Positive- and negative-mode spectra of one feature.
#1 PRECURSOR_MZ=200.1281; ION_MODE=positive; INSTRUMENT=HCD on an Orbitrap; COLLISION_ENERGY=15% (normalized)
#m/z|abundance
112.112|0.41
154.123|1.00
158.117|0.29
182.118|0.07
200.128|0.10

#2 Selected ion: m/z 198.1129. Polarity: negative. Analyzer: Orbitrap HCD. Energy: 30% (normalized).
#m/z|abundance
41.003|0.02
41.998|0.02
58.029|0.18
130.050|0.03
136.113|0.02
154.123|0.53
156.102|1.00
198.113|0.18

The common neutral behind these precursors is 199.1208 from 200.1281 as [M+H]+, 199.1202 from 198.1129 as [M-H]-.
- Neutral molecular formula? C10H17NO3
- Major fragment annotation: from the [M+H]+ precursor, 182.118 C10H16NO2+; 158.117 C8H16NO2+; 154.123 C9H16NO+; 112.112 C7H14N+
- Give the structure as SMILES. CC(=O)NC1(C(=O)O)CCC(C)CC1
